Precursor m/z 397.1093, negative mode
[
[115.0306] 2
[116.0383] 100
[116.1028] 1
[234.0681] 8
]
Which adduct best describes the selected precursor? [M-H]-
Which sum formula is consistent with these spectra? C18H18N6O3S
Elucidated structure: O=C(c1ccccc1NS(=O)(=O)c1cccc(-n2cnnn2)c1)N1CCCC1
Instrument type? Bruker timsTOF Pro 2
Which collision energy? 40 eV
Collision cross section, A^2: 187.9
